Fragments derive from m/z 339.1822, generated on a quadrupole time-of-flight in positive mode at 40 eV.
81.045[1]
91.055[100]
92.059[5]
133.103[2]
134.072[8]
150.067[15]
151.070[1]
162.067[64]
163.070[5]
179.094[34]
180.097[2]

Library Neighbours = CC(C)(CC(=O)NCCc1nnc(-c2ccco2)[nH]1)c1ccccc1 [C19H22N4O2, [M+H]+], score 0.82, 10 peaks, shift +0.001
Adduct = [M+H]+
Formula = C19H22N4O2
Precursor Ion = C19H23N4O2+
Fragments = 179.094 C8H11N4O+, 162.067 C8H8N3O+, 150.067 C7H8N3O+, 134.072 C7H8N3+, 91.055 C7H7+
Diagnostic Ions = 91.055 = benzyl/tropylium
Name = N-{2-[5-(furan-2-yl)-4H-1,2,4-triazol-3-yl]ethyl}-2-phenylpentanamide
Smiles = CCCC(C(=O)NCCc1nnc(-c2ccco2)[nH]1)c1ccccc1
